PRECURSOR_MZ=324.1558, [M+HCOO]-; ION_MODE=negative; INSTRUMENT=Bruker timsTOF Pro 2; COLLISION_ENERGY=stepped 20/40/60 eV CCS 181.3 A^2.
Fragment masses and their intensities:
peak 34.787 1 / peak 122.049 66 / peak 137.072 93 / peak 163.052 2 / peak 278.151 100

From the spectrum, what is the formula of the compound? C14H21N3O3
Canonical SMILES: Cc1cc(=O)n(C)cc1NC(=O)NC(C)C1CCCO1
